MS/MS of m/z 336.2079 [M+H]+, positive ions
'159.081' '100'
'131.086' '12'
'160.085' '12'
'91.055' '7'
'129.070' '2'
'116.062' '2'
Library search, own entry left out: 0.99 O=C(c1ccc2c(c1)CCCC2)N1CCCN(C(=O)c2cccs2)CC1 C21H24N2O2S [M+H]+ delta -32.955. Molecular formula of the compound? C21H25N3O. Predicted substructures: amide, tertiary amine, benzene ring, pyridine, piperazine. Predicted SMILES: O=C(c1ccc2c(c1)CCCC2)N1CCN(Cc2ccccn2)CC1. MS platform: Bruker timsTOF Pro 2. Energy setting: 40 eV. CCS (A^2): 190.3.
